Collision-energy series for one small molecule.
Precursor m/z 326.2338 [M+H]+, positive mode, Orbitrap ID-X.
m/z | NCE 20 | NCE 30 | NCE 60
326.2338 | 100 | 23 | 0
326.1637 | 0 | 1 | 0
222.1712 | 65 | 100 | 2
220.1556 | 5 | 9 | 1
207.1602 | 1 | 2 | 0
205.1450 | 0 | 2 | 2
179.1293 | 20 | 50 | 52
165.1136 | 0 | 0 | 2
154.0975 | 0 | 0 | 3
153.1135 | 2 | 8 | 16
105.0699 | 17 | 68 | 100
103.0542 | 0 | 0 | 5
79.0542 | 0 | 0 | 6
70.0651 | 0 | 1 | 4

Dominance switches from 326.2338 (C19H28N5+) to 105.0699 (C8H9+) across the collision energy range.
{"fragments": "222.1712 C11H20N5+; 179.1293 C9H15N4+; 153.1135 C7H13N4+; 105.0699 C8H9+", "formula": "C19H27N5", "smiles": "Cc1cc(N(C)C)nc(N2CCN(C(C)c3ccccc3)CC2)n1"}
